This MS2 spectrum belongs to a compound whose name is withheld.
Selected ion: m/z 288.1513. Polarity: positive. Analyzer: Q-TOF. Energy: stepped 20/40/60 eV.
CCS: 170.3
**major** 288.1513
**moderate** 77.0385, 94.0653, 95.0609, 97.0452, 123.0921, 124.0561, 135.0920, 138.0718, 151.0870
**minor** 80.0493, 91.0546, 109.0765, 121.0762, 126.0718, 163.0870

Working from [M+H]+: M = 288.1513 - 1.0073 = 287.1440 Da.
Elemental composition C16H18FN3O (+2.2 ppm, RDBE 9), picked from 17 formulas within 10 ppm.
Interpreting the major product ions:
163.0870 C9H11N2O+, loss of C7H8FN
151.0870 C8H11N2O+, loss of C8H8FN
138.0718 C8H9FN+, loss of C8H10N2O
135.0920 C8H11N2+, loss of C8H8FNO
124.0561 C7H7FN+, loss of C9H12N2O
123.0921 C7H11N2+, loss of C9H8FNO
97.0452 C6H6F+, loss of C10H13N3O
94.0653 C6H8N+, loss of C10H11FN2O
77.0385 C6H5+, loss of C10H14FN3O; phenyl
Putative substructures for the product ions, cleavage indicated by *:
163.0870 *C(=O)C1CCc2cnc(C)n2C1
151.0870 *C(=O)C1CCc2cnc(*)n2C1
135.0920 *C1CCc2cnc(C)n2C1
124.0561 *Nc1cc(C)ccc1F
On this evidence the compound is N-(2-fluoro-5-methylphenyl)-3-methyl-5H,6H,7H,8H-imidazo[1,5-a]pyridine-6-carboxamide (C16H18FN3O), SMILES Cc1ccc(F)c(NC(=O)C2CCc3cnc(C)n3C2)c1.
